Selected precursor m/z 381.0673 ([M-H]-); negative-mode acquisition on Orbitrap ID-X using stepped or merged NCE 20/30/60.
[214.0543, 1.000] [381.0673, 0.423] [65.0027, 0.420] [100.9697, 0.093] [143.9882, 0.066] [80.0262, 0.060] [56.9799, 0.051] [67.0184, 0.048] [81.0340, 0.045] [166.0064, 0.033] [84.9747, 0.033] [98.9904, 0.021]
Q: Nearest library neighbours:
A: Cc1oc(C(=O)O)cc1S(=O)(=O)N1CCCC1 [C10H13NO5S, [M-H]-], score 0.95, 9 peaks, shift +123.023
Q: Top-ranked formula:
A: C17H19ClN2O4S
Q: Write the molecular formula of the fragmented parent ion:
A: C17H18ClN2O4S-
Q: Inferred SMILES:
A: c1(NC(=O)c2cc(S(=O)(=O)N3CCCC3)c(C)o2)cc(Cl)ccc1C
